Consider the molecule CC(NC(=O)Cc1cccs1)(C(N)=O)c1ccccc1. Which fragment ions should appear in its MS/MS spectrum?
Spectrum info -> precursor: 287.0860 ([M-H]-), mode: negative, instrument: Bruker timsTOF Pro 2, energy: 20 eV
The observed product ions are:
peaks <- data.frame(MZ = c(244.080, 139.009, 97.012),
  rel_int = c(100, 9, 27))
CCS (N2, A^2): 167.0
